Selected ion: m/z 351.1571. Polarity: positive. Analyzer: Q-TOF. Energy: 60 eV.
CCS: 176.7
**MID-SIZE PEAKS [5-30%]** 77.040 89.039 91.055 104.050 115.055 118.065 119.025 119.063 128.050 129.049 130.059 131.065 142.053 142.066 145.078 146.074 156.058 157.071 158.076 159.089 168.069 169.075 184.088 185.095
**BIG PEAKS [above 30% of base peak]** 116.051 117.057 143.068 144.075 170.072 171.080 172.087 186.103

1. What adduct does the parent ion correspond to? [M+H]+
2. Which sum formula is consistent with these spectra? C18H18N6O2
3. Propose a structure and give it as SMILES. c12c(C(=O)Nc3cccc(C(N)=O)n3)cc(C3CC3)nc1n(C)nc2C
